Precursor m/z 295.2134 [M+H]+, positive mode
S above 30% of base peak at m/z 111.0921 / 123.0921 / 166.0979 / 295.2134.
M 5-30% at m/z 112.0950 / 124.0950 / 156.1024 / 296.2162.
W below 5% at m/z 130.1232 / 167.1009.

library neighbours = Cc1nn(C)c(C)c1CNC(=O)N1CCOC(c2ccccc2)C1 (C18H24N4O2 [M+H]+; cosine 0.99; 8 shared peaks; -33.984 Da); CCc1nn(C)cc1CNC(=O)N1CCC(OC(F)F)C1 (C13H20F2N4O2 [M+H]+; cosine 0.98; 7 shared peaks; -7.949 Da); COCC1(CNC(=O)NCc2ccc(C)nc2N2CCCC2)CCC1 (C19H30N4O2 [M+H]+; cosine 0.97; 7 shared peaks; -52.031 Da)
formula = C15H26N4O2
fragments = 166.0979 C8H12N3O+; 123.0921 C7H11N2+; 111.0921 C6H11N2+
groups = urea, morpholine, pyrazole
smiles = CCCC1CN(C(=O)NCc2c(C)nn(C)c2C)CCO1
instrument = Bruker timsTOF Pro 2
collision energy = 20 eV
ccs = 179.8
